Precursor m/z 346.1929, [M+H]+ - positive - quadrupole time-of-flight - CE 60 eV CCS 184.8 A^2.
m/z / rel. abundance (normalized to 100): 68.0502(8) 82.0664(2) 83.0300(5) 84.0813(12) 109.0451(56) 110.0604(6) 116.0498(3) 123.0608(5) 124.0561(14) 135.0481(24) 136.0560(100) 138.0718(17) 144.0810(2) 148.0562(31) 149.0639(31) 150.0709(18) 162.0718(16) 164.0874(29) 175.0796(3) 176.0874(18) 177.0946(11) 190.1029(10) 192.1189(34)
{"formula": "C19H24FN3O2", "smiles": "c1c(F)ccc(N2CCCC(NC(=O)Cc3c(C)noc3C)C2)c1C"}
